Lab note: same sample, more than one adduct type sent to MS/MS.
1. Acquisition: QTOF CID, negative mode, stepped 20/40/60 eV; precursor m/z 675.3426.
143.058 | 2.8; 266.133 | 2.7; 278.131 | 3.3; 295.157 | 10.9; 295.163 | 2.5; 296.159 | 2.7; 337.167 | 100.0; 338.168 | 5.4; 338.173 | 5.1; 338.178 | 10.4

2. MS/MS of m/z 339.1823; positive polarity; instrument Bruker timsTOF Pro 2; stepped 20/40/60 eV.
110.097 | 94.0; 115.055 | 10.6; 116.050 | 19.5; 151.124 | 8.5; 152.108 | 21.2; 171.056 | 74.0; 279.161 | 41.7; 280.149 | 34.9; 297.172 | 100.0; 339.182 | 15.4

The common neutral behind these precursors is 338.1749 from 675.3426 as [2M-H]-; 338.1750 from 339.1823 as [M+H]+.
FORMULA	C19H22N4O2
FRAGMENTS	from the [2M-H]- precursor, 337.167 C19H21N4O2-; 295.157 C17H19N4O-; 278.131 C17H16N3O-
SMILES	CC(=O)N1CCCC1C1(NC(=O)c2cc(-c3ccccc3)[nH]n2)CC1
